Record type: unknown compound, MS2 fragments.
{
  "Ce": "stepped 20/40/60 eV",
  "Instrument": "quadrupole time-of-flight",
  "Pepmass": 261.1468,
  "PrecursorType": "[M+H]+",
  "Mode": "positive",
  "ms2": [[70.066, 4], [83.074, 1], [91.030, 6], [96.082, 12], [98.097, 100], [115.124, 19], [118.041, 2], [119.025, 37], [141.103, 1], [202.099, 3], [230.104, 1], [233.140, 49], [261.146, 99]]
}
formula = C12H16N6O
smiles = CN1CCC(NC(=O)c2ccc3[nH]nnc3n2)CC1
